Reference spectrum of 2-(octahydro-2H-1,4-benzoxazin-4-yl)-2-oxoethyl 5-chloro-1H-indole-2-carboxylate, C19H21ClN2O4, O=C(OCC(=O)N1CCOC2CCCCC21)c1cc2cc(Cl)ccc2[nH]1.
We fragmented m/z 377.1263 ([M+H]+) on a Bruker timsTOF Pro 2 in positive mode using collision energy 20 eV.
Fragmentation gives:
377.1263	6	C19H22ClN2O4+
236.0112	96	C11H7ClNO3+
178.0057	100	C9H5ClNO+
142.1231	25	C8H16NO+
